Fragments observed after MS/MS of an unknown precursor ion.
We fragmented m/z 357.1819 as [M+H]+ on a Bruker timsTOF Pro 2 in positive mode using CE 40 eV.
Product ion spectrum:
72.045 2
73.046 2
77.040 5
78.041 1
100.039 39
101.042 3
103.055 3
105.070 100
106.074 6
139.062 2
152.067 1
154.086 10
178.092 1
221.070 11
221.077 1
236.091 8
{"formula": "C20H24N2O4", "name": "N-(2,5-dimethoxyphenyl)-N'-(1-phenylethyl)butanediamide", "smiles": "COc1ccc(OC)c(NC(=O)CCC(=O)NC(C)c2ccccc2)c1"}
